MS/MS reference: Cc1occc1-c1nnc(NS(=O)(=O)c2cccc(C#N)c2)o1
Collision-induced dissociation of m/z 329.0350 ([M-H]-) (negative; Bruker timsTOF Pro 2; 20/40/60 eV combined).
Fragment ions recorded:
[102.0344,66]
[103.9683,2]
[115.0306,2]
[118.0303,6]
[142.0410,15]
[165.9966,79]
[206.0027,79]
[329.0347,100]
